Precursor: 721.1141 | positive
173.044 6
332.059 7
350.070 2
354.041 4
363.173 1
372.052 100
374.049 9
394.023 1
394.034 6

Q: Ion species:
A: [2M+Na]+
Q: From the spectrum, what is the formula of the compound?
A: C16H15NO6S
Q: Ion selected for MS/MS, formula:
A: C32H30N2NaO12S2+
Q: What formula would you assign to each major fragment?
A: 372.052 C16H15NNaO6S+, 354.041 C16H13NNaO5S+
Q: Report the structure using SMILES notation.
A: Cc1cccc(NS(=O)(=O)c2cccc3c2OCCO3)c1C(=O)O
Q: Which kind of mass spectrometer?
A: Bruker timsTOF Pro 2
Q: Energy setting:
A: stepped 20/40/60 eV
Q: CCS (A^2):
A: 255.7
